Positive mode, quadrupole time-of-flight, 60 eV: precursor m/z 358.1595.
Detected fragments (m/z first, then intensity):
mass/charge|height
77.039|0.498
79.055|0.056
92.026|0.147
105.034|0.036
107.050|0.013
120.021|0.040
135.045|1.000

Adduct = [M+H]+
Formula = C19H23N3O2S
Smiles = c1cccc(C(=O)N(Cc2nccs2)C2CC23CCNCC3)c1OC
